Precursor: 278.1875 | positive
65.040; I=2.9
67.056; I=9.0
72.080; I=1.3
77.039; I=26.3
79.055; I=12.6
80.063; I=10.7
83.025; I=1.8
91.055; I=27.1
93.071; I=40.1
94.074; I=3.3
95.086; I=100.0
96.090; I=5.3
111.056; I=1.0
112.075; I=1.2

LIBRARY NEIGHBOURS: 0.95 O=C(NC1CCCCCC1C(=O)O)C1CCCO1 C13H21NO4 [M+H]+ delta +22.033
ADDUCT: [M+H]+
FORMULA: C15H23N3O2
FRAGMENTS: 95.086 C7H11+, 93.071 C7H9+, 91.055 C7H7+, 79.055 C6H7+, 77.039 C6H5+
SMILES: Cc1noc(C2CN(CC3=CCCCC3)CC(C)O2)n1
INSTRUMENT: Bruker timsTOF Pro 2
COLLISION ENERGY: 60 eV
